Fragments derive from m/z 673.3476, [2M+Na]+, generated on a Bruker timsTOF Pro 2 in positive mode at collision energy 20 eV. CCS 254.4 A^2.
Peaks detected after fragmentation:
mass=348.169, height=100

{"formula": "C19H23N3O2", "fragments": "348.169 C19H23N3NaO2+"}
